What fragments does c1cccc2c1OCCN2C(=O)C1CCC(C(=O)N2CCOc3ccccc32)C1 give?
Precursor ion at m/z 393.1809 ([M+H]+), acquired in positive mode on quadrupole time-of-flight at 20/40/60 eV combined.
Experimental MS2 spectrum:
393.1821:8.4 <C23H25N2O4+>,258.1144:100.0 <C15H16NO3+>,230.1186:30.7 <C14H16NO2+>,202.1236:4.2 <C13H16NO+>,162.0557:13.3 <C9H8NO2+>,136.0766:15.6 <C8H10NO+>,134.0608:20.4 <C8H8NO+>,106.0657:5.7 <C7H8N+>
CCS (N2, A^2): 195.9
